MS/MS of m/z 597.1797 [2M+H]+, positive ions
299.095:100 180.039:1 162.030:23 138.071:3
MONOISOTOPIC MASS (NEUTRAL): 298.0866. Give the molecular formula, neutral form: C15H11FN4O2. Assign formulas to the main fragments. 162.030 C7H4N3O2+. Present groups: amide; benzene ring; pyridine; imidazole; aryl fluoride. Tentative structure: O=C(c1ccnc2[nH]c(O)nc12)N1CCc2cccc(F)c21. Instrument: Bruker timsTOF Pro 2. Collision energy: 40 eV. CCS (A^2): 238.6.
